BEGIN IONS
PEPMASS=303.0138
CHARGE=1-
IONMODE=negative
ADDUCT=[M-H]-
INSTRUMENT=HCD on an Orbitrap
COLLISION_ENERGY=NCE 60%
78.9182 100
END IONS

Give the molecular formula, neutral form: C14H13BrN2O. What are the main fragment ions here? 78.9182 Br-. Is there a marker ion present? 78.9182 = bromide. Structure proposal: Cc1ccc(C(=O)NCc2cccnc2)cc1Br. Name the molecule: 3-bromo-4-methyl-N-(3-pyridinylmethyl)benzamide.
